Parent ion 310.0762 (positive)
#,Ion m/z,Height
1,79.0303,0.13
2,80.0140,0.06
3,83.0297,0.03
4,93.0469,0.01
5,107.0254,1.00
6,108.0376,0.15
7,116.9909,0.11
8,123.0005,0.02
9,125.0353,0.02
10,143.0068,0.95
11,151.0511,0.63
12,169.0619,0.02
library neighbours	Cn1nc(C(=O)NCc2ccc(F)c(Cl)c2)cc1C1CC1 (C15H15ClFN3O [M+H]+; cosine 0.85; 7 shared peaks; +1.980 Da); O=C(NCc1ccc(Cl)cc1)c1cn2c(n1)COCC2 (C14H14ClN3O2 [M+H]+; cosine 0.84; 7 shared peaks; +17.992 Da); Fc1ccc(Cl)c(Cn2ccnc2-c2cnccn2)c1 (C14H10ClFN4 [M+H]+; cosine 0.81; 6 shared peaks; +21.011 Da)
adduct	[M+H]+
neutral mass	309.0680
formula	C14H13ClFN3O2
groups	amide, benzene ring, imidazole, aryl fluoride, aryl chloride
smiles	O=C(NCc1ccc(F)c(Cl)c1)c1cn2c(n1)COCC2
instrument	Bruker timsTOF Pro 2
collision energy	60 eV
ccs	177.2
